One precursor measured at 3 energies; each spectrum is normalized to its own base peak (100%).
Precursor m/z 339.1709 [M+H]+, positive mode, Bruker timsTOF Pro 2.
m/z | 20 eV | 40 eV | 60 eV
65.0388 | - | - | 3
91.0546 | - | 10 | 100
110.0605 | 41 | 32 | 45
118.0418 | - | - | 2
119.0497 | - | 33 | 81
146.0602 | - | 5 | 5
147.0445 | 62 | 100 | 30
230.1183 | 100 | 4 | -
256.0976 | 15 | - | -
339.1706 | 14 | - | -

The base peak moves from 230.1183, C14H16NO2+, at the lowest energy to 91.0546, C7H7+, at the highest.
Formula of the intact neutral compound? C20H22N2O3. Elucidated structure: Cc1cnccc1OC1CCN(C(=O)c2ccc3c(c2)COC3)CC1.
